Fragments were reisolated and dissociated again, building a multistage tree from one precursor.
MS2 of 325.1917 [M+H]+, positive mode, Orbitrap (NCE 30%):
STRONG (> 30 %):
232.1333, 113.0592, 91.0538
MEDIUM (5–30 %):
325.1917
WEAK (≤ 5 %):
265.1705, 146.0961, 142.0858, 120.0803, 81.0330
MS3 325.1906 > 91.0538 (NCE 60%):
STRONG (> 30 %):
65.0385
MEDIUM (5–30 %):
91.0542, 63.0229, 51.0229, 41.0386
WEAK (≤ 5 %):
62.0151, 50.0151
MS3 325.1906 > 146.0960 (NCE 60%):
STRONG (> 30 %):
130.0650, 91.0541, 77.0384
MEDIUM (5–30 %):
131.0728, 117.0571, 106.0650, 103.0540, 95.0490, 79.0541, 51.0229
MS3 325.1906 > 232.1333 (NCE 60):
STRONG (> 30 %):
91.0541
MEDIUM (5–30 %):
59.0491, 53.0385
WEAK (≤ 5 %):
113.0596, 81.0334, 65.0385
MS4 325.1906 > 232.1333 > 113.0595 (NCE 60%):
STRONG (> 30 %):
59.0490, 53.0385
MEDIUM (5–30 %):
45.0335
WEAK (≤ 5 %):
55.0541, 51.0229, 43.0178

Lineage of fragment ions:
C20H25N2O2+ -(C13H18N2O2)-> C7H7+
C20H25N2O2+ -(C10H13NO2)-> C10H12N+
C20H25N2O2+ -(C6H7N)-> C14H18NO2+ -(C8H9N)-> C6H9O2+
Q: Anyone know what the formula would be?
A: C20H24N2O2
Q: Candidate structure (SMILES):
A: COC(=O)C1(Nc2ccccc2)CCN(Cc2ccccc2)CC1
